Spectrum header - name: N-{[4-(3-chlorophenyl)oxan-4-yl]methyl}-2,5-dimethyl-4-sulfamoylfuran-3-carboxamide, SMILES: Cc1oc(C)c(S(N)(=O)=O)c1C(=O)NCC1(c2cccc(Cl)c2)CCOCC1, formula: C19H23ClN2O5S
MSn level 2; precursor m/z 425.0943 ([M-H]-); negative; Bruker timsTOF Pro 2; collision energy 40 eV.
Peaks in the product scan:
61.9717 58
63.9637 26
69.0351 24
78.9734 49
79.9820 999
93.0353 198
110.0617 207
174.0236 604
195.0588 246
202.0176 70
320.1058 37
344.1058 152
361.1326 33
425.0962 457
Collision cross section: 195.2
